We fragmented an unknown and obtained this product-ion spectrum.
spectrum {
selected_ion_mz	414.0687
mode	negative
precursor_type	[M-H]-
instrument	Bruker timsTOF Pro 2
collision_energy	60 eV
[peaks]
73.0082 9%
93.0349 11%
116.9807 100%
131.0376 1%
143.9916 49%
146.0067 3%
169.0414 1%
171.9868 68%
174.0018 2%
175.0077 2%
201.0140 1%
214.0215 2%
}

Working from [M-H]-: M = 414.0687 + 1.0073 = 415.0760 Da.
Of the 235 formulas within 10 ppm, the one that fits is C20H18ClN3O3S (+0.6 ppm, RDBE 13).
Main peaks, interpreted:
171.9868 C9H2NOS-, loss of C11H15ClN2O2
146.0067 C8H4NS-, loss of C12H13ClN2O3
143.9916 C8H2NS-, loss of C12H15ClN2O3
93.0349 C6H5O-, loss of C14H12ClN3O2S
73.0082 C6H-, loss of C14H16ClN3O3S
Substructures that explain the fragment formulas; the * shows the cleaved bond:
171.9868 *C(=O)c1c[nH]cc1-c1ccc(*)s1
146.0067 *c1ccc(-c2c[nH]cc2*)s1
143.9916 *c1ccc(-c2c[nH]cc2*)s1
93.0349 *Oc1ccccc1
Hit: phenyl 4-[4-(5-chlorothiophen-2-yl)-1H-pyrrole-3-carbonyl]piperazine-1-carboxylate, C20H18ClN3O3S, O=C(Oc1ccccc1)N1CCN(C(=O)c2c[nH]cc2-c2ccc(Cl)s2)CC1
